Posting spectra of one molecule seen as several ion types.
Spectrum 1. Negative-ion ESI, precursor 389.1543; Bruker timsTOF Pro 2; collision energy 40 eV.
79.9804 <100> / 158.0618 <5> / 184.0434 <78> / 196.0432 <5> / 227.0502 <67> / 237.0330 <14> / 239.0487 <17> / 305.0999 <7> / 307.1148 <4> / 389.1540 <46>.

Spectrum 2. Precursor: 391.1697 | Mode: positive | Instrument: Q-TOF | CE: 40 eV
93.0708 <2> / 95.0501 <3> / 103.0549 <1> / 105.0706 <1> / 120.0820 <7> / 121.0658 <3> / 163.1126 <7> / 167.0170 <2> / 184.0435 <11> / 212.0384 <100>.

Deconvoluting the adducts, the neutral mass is 390.1616 from 389.1543 as [M-H]-; 390.1624 from 391.1697 as [M+H]+.
1. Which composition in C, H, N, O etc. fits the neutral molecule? C20H26N2O4S
2. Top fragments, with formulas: from the [M-H]- precursor, 239.0487 C10H11N2O3S-, 237.0330 C10H9N2O3S-, 196.0432 C9H10NO2S-, 184.0434 C8H10NO2S-, 79.9804 H2NO2S-
3. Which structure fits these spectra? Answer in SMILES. Cc1ccc(C2CCCCCN2C(=O)c2cc(S(N)(=O)=O)cc(C)c2C)o1
